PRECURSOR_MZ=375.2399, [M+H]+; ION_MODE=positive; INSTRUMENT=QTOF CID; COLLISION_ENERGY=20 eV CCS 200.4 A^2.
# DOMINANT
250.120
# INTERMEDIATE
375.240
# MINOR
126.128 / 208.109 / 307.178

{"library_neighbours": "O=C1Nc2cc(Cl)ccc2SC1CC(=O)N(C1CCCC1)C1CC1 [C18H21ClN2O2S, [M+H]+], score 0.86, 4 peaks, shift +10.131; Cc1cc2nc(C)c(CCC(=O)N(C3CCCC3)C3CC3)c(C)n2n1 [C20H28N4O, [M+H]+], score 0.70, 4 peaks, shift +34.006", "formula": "C20H30N4O3", "precursor_ion": "C20H31N4O3+", "groups": "amide; morpholine; pyrimidine", "smiles": "Cc1nc(N2CCOCC2)[nH]c(=O)c1CCC(=O)N(C1CC1)C(C)C1CC1"}
